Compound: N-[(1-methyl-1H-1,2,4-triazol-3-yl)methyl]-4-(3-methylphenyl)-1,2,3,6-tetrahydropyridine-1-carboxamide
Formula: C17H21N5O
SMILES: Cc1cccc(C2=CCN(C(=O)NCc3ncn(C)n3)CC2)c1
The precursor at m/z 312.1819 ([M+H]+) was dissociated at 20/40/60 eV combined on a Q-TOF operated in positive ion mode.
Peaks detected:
strong (>30%): 96.057 [C4H6N3+] 139.062 [C5H7N4O+] 142.078 [C11H10+] 157.102 [C12H13+] 141.071 [C11H9+] 174.128 [C12H16N+] 113.083 [C4H9N4+] 128.063 [C10H8+]
Ion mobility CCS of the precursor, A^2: 183.3
